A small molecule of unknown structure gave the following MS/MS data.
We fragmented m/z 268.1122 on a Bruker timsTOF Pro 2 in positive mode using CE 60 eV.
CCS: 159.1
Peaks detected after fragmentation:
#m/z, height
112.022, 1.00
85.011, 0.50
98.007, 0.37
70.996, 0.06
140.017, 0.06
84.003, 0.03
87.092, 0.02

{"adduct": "[M+H]+", "neutral_mass": "267.1041", "precursor_ion": "C12H18N3O2S+", "fragments": "140.017 C6H6NOS+, 112.022 C5H6NS+, 98.007 C4H4NS+", "formula": "C12H17N3O2S", "rdbe": "6", "groups": "amide, piperazine, thiazole", "smiles": "C(Cc1cscn1)C(=O)N1CCN(C(C)=O)CC1"}
